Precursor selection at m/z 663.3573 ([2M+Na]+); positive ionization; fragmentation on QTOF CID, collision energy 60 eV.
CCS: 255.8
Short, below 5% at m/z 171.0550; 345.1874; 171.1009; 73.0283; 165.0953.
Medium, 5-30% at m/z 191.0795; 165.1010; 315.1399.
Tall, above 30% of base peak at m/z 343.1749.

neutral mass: 320.1848
precursor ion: C32H48N8NaO6+
fragments: 343.1749 C16H24N4NaO3+; 191.0795 C8H12N2NaO2+
formula: C16H24N4O3
rdbe: 7
groups: amide, urea, pyridine, pyrrolidine
smiles: CCOc1ncccc1CNC(=O)NCCC(=O)N1CCCC1
name: 1-[(2-ethoxypyridin-3-yl)methyl]-3-[3-oxo-3-(pyrrolidin-1-yl)propyl]urea
